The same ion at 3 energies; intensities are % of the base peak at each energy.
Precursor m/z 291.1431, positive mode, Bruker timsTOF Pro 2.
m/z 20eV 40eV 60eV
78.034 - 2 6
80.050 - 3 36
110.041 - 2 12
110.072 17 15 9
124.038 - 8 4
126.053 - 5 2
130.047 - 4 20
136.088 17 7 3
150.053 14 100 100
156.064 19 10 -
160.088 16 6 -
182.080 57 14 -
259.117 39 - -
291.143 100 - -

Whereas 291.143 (C12H18F3N4O+) is the most intense fragment under gentle conditions, 150.053 (C6H7F3N+) prevails under harsh ones.
Ion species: [M+H]+. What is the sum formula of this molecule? C12H17F3N4O. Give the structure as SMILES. COC1CC(c2nc(C3CC3)n[nH]2)N(CC(F)(F)F)C1. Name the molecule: 3-cyclopropyl-5-[(2S,4R)-4-methoxy-1-(2,2,2-trifluoroethyl)pyrrolidin-2-yl]-1H-1,2,4-triazole.
